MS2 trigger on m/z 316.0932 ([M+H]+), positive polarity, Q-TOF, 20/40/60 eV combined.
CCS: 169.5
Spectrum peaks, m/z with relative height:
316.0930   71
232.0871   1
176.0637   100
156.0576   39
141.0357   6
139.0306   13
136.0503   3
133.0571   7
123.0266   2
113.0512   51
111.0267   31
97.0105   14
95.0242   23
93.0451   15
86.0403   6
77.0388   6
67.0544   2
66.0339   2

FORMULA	C13H15F2N3O2S
SMILES	O=C(NC(CCO)c1cccs1)c1ccnn1CC(F)F
